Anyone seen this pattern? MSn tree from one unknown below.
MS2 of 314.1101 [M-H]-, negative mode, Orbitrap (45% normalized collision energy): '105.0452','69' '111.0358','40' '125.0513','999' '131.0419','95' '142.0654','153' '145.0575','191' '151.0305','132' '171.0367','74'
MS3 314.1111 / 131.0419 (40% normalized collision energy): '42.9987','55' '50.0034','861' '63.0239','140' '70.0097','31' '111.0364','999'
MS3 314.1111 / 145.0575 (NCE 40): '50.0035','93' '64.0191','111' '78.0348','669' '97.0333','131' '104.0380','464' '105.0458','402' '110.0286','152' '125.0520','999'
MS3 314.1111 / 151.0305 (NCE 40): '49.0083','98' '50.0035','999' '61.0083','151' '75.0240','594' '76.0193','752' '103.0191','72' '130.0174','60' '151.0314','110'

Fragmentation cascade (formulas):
C17H14F2N3O-, minus C12H9NO gives C5H5F2N2-
C17H14F2N3O-, minus C11H7NO gives C6H7F2N2-
Neutral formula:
C17H15F2N3O
Exam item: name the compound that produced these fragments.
2-[3-(difluoromethyl)-5-methyl-1H-pyrazol-1-yl]-N-(1-naphthyl)acetamide
What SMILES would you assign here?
Cc1cc(C(F)F)nn1CC(=O)Nc1cccc2ccccc12
